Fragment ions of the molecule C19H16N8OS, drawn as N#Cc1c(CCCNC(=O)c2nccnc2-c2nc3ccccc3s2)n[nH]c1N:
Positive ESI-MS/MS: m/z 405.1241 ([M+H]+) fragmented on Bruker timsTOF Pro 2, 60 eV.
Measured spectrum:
mass	I(rel)	label
114.0345	0.04
121.0520	0.03	C5H5N4+
134.0069	0.04	C7H4NS+
141.0454	0.03
149.0831	0.03	C7H9N4+
158.0069	0.16
161.0180	0.07
185.0181	1.00
212.0286	0.89	C11H6N3S+
240.0228	0.03	C12H6N3OS+
CCS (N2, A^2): 187.7
